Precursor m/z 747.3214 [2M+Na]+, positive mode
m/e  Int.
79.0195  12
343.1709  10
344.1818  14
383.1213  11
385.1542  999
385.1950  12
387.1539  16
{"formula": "C16H24F2N2O5", "groups": "carboxylic acid, amide, morpholine", "smiles": "CC(=O)N(CC(=O)O)CC1CN(C(=O)C2CCC(F)(F)CC2)CCO1", "instrument": "Bruker timsTOF Pro 2", "collision_energy": "40 eV", "ccs": "254.8"}
